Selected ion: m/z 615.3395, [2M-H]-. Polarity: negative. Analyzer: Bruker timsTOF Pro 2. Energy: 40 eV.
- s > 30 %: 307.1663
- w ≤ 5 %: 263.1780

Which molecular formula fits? C16H24N2O4
Annotate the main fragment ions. 307.1663 C16H23N2O4-; 263.1780 C15H23N2O2-
How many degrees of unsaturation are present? 6
Functional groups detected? carboxylic acid; amide; methoxy
Structure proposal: Cc1ccc(C(=O)NC(C(=O)O)C2CCCC(OC)C2)n1C
